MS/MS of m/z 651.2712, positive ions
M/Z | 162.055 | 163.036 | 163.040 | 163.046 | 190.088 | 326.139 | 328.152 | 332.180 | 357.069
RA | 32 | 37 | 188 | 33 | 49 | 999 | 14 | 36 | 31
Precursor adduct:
[2M+H]+
Determine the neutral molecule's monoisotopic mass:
325.1314
Chemical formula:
C19H19NO4
Assign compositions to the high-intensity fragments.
326.139 C19H20NO4+, 190.088 C11H12NO2+, 163.040 C9H7O3+, 162.055 C9H8NO2+
Output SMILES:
CC1CCN(C(=O)c2ccc3c(c2)OCCO3)c2c(O)cccc21
Instrument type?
Bruker timsTOF Pro 2
Energy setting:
20/40/60 eV combined
Collision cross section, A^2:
238.7
